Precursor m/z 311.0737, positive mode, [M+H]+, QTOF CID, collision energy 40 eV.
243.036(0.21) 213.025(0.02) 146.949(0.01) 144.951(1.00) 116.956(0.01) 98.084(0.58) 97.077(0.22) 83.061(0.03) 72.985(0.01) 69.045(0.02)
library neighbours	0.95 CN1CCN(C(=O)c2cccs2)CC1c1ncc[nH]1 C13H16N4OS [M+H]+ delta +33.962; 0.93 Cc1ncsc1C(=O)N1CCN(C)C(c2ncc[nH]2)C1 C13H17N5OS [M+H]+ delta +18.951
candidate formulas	C13H21Cl2O2P (+2.6 ppm), C13H15ClN4OS (+2.9 ppm), C11H6N10O2 (-3.5 ppm), C12H19ClO5S (+7.3 ppm), C10H15FN2O6S (+9.5 ppm); 68 CHNOPSFCl formulas within 10 ppm
formula	C13H15ClN4OS
smiles	CN1CCN(C(=O)c2ccc(Cl)s2)CC1c1ncc[nH]1
